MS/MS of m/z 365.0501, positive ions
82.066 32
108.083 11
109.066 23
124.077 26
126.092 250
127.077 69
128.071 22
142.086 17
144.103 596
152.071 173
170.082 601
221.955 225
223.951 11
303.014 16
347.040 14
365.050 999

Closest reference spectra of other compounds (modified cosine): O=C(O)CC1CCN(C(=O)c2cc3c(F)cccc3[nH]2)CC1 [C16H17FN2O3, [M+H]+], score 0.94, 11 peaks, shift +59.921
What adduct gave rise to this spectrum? [M+H]+
What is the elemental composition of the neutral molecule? C16H17BrN2O3
Interpreted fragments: 170.082 C8H12NO3+, 144.103 C7H14NO2+, 126.092 C7H12NO+
What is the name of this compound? 2-[1-(5-bromo-1H-indole-2-carbonyl)piperidin-4-yl]acetic acid
Annotation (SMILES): O=C(O)CC1CCN(C(=O)c2cc3cc(Br)ccc3[nH]2)CC1
MS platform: Bruker timsTOF Pro 2
CE: 20 eV
Collision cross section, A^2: 182.0
